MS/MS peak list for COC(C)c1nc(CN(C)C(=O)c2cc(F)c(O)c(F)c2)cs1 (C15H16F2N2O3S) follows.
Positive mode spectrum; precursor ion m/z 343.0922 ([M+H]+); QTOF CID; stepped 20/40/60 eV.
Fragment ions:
* peak_mz: 145.0653; i: 0.20
* peak_mz: 153.0485; i: 0.34; ann: C7H9N2S+
* peak_mz: 154.0562; i: 0.36; ann: C7H10N2S+
* peak_mz: 155.0636; i: 0.20; ann: C7H11N2S+
* peak_mz: 156.0482; i: 0.59; ann: C7H10NOS+
* peak_mz: 157.0103; i: 0.74
* peak_mz: 311.0664; i: 1.00; ann: C14H13F2N2O2S+
CCS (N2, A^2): 177.8
